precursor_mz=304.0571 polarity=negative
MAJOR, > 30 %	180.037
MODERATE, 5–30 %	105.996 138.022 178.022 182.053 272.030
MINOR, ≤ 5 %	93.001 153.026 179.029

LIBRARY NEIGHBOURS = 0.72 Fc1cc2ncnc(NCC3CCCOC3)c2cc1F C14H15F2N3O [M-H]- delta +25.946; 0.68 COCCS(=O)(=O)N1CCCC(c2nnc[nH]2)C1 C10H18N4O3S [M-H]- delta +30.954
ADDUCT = [M-H]-
CANDIDATE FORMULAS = C11H13F2N3O3S (-0.6 ppm), C22H8FN (+1.0 ppm), C9H15F3NO5P (+1.3 ppm), C13H11N3O6 (-1.3 ppm), C6H14ClF2N7OS (+2.2 ppm); 26 CHNOPSFCl formulas within 5 ppm
FORMULA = C11H13F2N3O3S
FRAGMENTS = 272.030 C10H8F2N3O2S-; 182.053 C8H6F2N3-; 180.037 C8H4F2N3-; 138.022 C3H8NO3S-; 105.996 C2H4NO2S-
GROUPS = methoxy, sulfonamide, benzene ring, imidazole, aryl fluoride
SMILES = COCCS(=O)(=O)NCc1nc2c(F)c(F)ccc2[nH]1
INSTRUMENT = Orbitrap ID-X
COLLISION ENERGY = 30% (normalized)
